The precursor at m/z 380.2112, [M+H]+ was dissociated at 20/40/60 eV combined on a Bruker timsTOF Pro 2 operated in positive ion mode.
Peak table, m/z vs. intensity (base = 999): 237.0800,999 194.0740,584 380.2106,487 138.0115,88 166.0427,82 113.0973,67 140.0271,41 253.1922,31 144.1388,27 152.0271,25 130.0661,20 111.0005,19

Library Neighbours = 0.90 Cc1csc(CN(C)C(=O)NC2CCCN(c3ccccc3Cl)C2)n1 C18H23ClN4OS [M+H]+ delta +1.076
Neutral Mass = 379.2027
Formula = C20H30ClN3O2
Precursor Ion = C20H31ClN3O2+
Fragments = 253.1922 C14H25N2O2+, 237.0800 C12H14ClN2O+, 194.0740 C11H13ClN+, 166.0427 C9H9ClN+, 140.0271 C7H7ClN+, 138.0115 C7H5ClN+, 113.0973 C7H13O+
Smiles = CN(CCC1CCOCC1)C(=O)NC1CCCN(c2ccccc2Cl)C1
